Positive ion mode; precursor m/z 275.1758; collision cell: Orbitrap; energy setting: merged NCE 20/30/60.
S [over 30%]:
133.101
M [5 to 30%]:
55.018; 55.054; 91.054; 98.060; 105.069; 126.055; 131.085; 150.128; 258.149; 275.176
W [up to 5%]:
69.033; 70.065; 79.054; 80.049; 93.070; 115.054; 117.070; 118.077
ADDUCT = [M+H]+
FORMULA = C16H22N2O2
SMILES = Cc1cccc(C)c1CCNC(=O)C1CCNC(=O)C1
